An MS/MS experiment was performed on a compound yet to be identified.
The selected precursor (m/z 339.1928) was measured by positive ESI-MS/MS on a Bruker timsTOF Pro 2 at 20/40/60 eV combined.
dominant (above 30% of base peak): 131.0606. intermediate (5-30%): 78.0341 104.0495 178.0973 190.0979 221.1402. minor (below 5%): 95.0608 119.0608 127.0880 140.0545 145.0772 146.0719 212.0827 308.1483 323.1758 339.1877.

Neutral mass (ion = [M+H]+): 339.1928 - 1.0073 = 338.1855 Da.
formula_candidates=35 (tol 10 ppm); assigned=C18H22N6O; error=0.0 ppm; rdbe=11
Main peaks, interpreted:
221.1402 C11H17N4O+, loss of C7H6N2
190.0979 C10H12N3O+, loss of C8H11N3
178.0973 C9H12N3O+, loss of C9H11N3
131.0606 C8H7N2+, loss of C10H16N4O
119.0608 C7H7N2+, loss of C11H16N4O
104.0495 C7H6N+, loss of C11H17N5O
95.0608 C5H7N2+, loss of C13H16N4O
78.0341 C5H4N+, loss of C13H19N5O
Correct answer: CN1C(=O)CCC(NCc2cnn3ccccc23)C1c1ccnn1C with formula C18H22N6O
